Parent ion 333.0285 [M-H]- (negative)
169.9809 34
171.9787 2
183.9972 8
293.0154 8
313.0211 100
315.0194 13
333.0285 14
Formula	C13H13ClF2N2O2S
Precursor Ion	C13H12ClF2N2O2S-
Groups	amide, thioether, benzene ring, aryl fluoride, aryl chloride
Smiles	N(C)(C(=O)C(=O)Nc1c(F)cc(Cl)cc1F)C1CCSC1
Instrument	Bruker timsTOF Pro 2
Collision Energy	20 eV
Ccs	172.9
